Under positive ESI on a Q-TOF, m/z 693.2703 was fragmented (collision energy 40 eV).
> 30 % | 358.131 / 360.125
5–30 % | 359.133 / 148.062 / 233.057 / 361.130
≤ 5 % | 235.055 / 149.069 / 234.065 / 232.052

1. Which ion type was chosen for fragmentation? [2M+Na]+
2. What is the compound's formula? C17H22ClN3O2
3. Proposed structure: Cc1nn(C)c(C)c1OCC(=O)N(C)C(C)c1ccc(Cl)cc1
4. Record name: N-[1-(4-chlorophenyl)ethyl]-N-methyl-2-[(1,3,5-trimethyl-1H-pyrazol-4-yl)oxy]acetamide
